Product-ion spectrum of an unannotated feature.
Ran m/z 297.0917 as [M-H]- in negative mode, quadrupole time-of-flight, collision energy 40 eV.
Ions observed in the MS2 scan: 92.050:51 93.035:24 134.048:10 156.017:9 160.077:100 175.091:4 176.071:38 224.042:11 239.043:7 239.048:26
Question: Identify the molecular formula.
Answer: C13H18N2O4S
Question: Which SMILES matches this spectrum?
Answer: CC(O)CNS(=O)(=O)c1ccc(C(=O)NC2CC2)cc1
